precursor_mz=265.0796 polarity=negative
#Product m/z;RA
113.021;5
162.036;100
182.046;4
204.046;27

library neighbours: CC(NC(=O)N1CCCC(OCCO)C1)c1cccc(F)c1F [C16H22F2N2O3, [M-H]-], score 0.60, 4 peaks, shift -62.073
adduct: [M-H]-
candidate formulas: C5H14ClF3N6O (-0.4 ppm), C13H12F2N2O2 (+0.7 ppm), C8H10N8O3 (-2.7 ppm), C13H15FN2OS (-7.7 ppm); 25 CHNOPSFCl formulas within 10 ppm
formula: C13H12F2N2O2
fragments: 162.036 C9H5FNO-, 113.021 C6H3F2-
smiles: Cc1cc(C(=O)NC(C)c2ccc(F)cc2F)on1
instrument: Bruker timsTOF Pro 2
collision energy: 20/40/60 eV combined
ccs: 160.9
